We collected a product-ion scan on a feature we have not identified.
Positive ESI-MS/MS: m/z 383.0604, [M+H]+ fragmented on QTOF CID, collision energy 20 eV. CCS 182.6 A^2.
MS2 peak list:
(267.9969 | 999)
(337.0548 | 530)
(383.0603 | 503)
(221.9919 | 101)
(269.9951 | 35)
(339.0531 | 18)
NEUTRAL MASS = 382.0528
PRECURSOR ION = C16H20BrN2O4+
FRAGMENTS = 337.0548 C15H18BrN2O2+, 267.9969 C11H11BrNO2+, 221.9919 C10H9BrN+
NEUTRAL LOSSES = CH2O2 (formic acid (or H2O + CO)) to 337.0548
FORMULA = C16H19BrN2O4
RDBE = 8
GROUPS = carboxylic acid; amide; aniline nitrogen; benzene ring; morpholine; aryl bromide
SMILES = O=C(O)C1CCN(CC(=O)N2CCOCC2)c2ccc(Br)cc21
